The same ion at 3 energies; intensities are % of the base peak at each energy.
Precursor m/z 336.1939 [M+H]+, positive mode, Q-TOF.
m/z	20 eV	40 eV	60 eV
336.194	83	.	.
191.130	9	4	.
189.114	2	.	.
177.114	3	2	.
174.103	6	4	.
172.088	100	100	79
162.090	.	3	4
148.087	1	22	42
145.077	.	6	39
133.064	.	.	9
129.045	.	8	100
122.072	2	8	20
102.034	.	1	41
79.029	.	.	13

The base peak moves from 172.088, C10H10N3+, at the lowest energy to 129.045, C8H5N2+, at the highest.
fragments	172.088 C10H10N3+, 148.087 C8H10N3+, 129.045 C8H5N2+, 122.072 C6H8N3+, 79.029 C4H3N2+
formula	C18H21N7
smiles	c1cnc(N2CCN(CCNc3cnc4ccccc4n3)CC2)nc1
